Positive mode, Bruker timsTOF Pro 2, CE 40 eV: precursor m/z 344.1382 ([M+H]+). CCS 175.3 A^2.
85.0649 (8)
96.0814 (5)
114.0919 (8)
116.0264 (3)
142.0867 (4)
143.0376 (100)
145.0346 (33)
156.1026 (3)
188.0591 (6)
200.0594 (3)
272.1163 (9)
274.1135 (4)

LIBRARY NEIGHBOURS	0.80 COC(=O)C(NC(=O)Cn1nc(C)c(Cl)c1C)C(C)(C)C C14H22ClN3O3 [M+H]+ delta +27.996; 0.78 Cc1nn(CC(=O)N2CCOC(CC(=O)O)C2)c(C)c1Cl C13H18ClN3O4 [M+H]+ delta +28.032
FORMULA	C15H22ClN3O4
FRAGMENTS	272.1163 C12H19ClN3O2+, 188.0591 C7H11ClN3O+, 143.0376 C6H8ClN2+, 114.0919 C6H12NO+, 85.0649 C5H9O+
RDBE	6
SMILES	Cc1nn(CC(=O)N(CCC(=O)O)CC2CCCO2)c(C)c1Cl
